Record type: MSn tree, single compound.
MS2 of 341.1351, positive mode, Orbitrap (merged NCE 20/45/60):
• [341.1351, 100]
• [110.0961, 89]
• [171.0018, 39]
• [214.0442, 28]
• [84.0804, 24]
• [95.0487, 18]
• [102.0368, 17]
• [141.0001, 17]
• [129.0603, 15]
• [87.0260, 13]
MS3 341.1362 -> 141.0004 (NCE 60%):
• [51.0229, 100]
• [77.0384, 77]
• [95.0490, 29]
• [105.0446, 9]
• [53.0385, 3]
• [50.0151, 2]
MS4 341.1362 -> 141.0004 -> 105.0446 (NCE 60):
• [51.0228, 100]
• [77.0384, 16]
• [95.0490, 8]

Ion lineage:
C16H25N2O2S2+ -(C10H20N2S)-> C6H5O2S+
ADDUCT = [M+H]+
FORMULA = C16H24N2O2S2
SMILES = O=S(=O)(c1ccccc1)N1CCCSCC1CN1CCCC1
NAME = 4-(Phenylsulfonyl)-3-(pyrrolidin-1-ylmethyl)-1,4-thiazepane
